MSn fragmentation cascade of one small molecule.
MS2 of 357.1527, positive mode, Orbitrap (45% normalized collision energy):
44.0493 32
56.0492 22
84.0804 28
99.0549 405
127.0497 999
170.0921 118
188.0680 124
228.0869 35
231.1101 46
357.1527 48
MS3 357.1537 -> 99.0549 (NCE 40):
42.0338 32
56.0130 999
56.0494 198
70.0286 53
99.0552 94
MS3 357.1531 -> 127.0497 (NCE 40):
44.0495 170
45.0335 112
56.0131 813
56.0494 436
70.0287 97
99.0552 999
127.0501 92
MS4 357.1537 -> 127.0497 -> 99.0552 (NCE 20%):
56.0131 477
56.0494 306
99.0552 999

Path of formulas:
C16H20F3N4O2+ -(C12H13F3N2O)-> C4H7N2O+
C16H20F3N4O2+ -(C11H13F3N2)-> C5H7N2O2+ -(CO)-> C4H7N2O+
Q: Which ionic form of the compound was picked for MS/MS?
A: [M+H]+
Q: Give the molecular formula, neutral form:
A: C16H19F3N4O2
Q: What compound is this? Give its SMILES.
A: O=C1CNC(=O)N1CCN1CCN(c2cccc(C(F)(F)F)c2)CC1
